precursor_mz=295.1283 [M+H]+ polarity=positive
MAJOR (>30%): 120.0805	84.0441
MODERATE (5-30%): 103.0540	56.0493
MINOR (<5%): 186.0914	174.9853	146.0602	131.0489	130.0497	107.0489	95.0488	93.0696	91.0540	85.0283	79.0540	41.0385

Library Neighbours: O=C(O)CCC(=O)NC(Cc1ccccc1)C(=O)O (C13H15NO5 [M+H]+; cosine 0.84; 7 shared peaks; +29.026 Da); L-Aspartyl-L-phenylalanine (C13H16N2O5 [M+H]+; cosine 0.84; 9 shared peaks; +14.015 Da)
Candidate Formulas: C12H20F2N2O2S (-1.1 ppm), C14H18N2O5 (-1.9 ppm), C14H24ClFOS (-3.5 ppm), C13H21F2O3P (+4.7 ppm); 14 CHNOPSFCl formulas within 5 ppm
Formula: C14H18N2O5
Precursor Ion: C14H19N2O5+
Class: Organic acids and derivatives > Carboxylic acids and derivatives > Amino acids, peptides, and analogues
Groups: carboxylic acid; amide; primary amine; benzene ring
Smiles: NC(CCC(=O)NC(Cc1ccccc1)C(=O)O)C(=O)O
Name: H-gamma-glu-phe-oh
Main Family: Amaryllidaceae
Instrument: Orbitrap ID-X
Collision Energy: NCE 60%
